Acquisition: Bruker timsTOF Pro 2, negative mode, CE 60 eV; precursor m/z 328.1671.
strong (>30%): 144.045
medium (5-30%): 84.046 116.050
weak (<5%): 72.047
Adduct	[M-H]-
Neutral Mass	329.1739
Candidate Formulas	C18H23N3O3 (+1.3 ppm), C12H29Cl2N5O (-1.6 ppm), C14H27F3NO2P (+3.7 ppm), C11H20FN9O2 (+6.0 ppm); 35 CHNOPSFCl formulas within 10 ppm
Formula	C18H23N3O3
Fragments	144.045 C9H6NO-, 116.050 C8H6N-, 84.046 C4H6NO-
Smiles	CN(CCN1CCCC1=O)C(=O)CC1CC(=O)Nc2ccccc21
